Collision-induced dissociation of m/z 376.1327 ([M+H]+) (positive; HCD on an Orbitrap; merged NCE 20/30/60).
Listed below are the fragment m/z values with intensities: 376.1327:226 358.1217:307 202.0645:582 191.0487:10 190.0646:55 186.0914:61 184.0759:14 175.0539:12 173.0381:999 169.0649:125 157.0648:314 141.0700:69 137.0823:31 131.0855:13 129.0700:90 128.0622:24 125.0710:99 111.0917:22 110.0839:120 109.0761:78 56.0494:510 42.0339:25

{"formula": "C18H21N3O4S", "smiles": "Cc1nn(C)c(C)c1S(=O)(=O)N1CCC2(CC1)OC(=O)c1ccccc12"}
